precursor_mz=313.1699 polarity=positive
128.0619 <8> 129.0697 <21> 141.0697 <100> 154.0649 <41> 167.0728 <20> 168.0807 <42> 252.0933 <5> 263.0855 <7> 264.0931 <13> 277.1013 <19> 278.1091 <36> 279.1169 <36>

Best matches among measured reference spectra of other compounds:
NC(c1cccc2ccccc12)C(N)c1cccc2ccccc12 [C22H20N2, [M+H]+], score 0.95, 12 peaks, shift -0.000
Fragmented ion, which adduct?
[M+H]+
Candidate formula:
C22H20N2
Compound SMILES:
NC(c1ccc2ccccc2c1)C(N)c1ccc2ccccc2c1
MS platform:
Orbitrap ID-X
Which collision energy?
NCE 60%
